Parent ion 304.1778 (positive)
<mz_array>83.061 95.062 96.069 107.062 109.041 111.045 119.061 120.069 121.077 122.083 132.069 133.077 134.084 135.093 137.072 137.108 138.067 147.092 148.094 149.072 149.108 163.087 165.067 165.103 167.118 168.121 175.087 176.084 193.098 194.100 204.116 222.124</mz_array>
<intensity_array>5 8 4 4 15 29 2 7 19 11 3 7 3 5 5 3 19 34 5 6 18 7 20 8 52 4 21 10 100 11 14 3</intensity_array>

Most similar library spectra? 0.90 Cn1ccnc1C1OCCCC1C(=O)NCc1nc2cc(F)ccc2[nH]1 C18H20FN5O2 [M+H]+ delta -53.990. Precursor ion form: [M+H]+. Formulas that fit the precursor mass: C10H24F3N5S (+0.2 ppm), C15H21N5O2 (+3.3 ppm), C9H23F2N5O4 (-4.2 ppm), C15H29NOS2 (+4.8 ppm), C14H25NO6 (+7.7 ppm); 16 CHNOPSFCl formulas within 10 ppm. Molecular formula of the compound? C15H21N5O2. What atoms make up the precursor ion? C15H22N5O2+. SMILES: Cc1cc(NC(=O)C2CCCOC2c2nccn2C)nn1C. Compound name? (2R,3R)-N-(1,5-dimethyl-1H-pyrazol-3-yl)-2-(1-methyl-1H-imidazol-2-yl)oxane-3-carboxamide. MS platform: Bruker timsTOF Pro 2. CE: 40 eV. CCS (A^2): 168.5.
